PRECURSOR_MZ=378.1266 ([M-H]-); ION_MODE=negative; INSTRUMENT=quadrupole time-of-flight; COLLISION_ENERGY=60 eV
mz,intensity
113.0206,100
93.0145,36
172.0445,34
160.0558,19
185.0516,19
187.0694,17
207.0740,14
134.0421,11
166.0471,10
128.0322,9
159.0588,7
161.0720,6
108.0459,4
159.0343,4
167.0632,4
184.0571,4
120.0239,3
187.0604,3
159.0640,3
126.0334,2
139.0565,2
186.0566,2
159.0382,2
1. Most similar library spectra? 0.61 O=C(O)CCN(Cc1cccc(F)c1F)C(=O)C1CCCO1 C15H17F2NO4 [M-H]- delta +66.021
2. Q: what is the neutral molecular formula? C18H19F2N3O4
3. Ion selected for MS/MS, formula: C18H18F2N3O4-
4. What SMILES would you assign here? Cc1nn(-c2ccc(F)cc2F)c(C)c1C(=O)N1CCOC(CC(=O)O)C1
